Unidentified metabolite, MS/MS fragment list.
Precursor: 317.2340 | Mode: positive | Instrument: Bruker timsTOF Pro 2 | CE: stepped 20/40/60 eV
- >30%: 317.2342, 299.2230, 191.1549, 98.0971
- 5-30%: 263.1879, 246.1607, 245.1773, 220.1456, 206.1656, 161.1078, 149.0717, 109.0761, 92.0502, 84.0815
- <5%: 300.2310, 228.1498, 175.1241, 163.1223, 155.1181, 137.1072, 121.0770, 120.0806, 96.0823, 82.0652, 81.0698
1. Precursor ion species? [M+H]+
2. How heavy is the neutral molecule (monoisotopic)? 316.2263
3. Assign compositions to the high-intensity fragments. 299.2230 C18H27N4+; 246.1607 C14H20N3O+; 191.1549 C12H19N2+; 98.0971 C6H12N+; 84.0815 C5H10N+
4. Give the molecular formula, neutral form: C18H28N4O
5. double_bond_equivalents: 7
6. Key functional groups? amide; secondary amine; pyridine
7. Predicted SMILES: c1ccc(CN(C(=O)CNCC2CC2)C2CCCNCC2)nc1
